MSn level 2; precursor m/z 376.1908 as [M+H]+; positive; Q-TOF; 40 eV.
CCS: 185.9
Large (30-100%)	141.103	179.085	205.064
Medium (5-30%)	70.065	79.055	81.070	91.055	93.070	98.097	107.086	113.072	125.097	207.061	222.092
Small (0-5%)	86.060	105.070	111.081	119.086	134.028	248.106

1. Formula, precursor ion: C16H30N3O5S+
2. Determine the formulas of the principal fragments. 205.064 C7H13N2O3S+; 179.085 C6H15N2O2S+; 141.103 C7H13N2O+; 107.086 C8H11+; 98.097 C6H12N+; 91.055 C7H7+; 81.070 C6H9+; 70.065 C4H8N+
3. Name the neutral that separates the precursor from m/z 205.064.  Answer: C9H17NO2
4. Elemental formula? C16H29N3O5S
5. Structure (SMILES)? CCNS(=O)(=O)C1CCN(C(=O)NC2CCOC3(CCOCC3)C2)C1
6. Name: N-{1,9-dioxaspiro[5.5]undecan-4-yl}-3-(ethylsulfamoyl)pyrrolidine-1-carboxamide
